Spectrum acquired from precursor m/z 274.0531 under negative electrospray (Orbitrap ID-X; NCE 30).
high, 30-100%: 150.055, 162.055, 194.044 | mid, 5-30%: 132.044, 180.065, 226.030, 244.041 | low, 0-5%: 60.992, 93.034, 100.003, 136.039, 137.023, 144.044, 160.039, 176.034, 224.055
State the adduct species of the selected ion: [M-H]-. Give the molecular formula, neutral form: C11H11F2NO5. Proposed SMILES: O=C(NC(CO)C(=O)O)c1ccccc1OC(F)F.
